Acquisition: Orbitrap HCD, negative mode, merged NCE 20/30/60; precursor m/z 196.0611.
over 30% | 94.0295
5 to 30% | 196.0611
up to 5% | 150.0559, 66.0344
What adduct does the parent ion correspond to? [M-H]-
Possible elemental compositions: C7H13F2NOS (-1.1 ppm), C9H11NO4 (-2.2 ppm), C10H12FNS (+4.7 ppm)
Empirical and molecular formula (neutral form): C9H11NO4
Best-matching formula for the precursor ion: C9H10NO4-
What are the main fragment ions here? 94.0295 C5H4NO-
What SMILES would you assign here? CC(O)(Cn1ccccc1=O)C(=O)O
